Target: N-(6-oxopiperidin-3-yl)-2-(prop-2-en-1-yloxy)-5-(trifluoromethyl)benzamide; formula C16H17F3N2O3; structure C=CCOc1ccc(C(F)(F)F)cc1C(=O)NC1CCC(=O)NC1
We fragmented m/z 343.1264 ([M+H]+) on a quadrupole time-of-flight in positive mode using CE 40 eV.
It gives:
[70.0654, 23.2] [C4H8N+] [96.0446, 9.5] [C5H6NO+] [98.0608, 20.8] [C5H8NO+] [116.0629, 11.9] [133.0450, 21.6] [138.0921, 10.6] [145.0447, 9.7] [149.0600, 10.8] [153.0517, 30.4] [165.0511, 40.9] [C10H7F2+] [173.0216, 11.5] [C8H4F3O+] [173.0578, 27.7] [C9H8F3+] [181.0465, 18.8] [C10H7F2O+] [189.0166, 52.0] [C8H4F3O2+] [189.0923, 44.5] [201.0165, 100.0] [C9H4F3O2+] [201.0531, 20.2] [C10H8F3O+] [202.0505, 8.9] [229.0481, 36.1] [C11H8F3O2+] [230.0444, 17.4] [C10H7F3NO2+]
